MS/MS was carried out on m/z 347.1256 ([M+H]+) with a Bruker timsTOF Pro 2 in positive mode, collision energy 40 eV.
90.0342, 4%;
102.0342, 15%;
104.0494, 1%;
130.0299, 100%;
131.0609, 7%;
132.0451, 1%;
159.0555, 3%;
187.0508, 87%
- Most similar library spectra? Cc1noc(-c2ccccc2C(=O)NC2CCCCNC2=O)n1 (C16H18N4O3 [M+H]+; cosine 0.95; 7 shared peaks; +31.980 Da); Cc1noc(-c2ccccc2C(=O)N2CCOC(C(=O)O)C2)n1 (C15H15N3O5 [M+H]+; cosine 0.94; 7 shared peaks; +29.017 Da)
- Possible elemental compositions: C18H14N6O2 (+1.4 ppm), C10H24ClN4O5P (+3.0 ppm), C12H22ClF3N4S (-6.5 ppm), C26H15F (+7.4 ppm); 89 CHNOPSFCl formulas within 10 ppm
- Which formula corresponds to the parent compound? C18H14N6O2
- Which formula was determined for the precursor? C18H15N6O2+
- Structure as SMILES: Cc1noc(-c2ccccc2C(=O)Nc2cccc(-c3nnc[nH]3)c2)n1
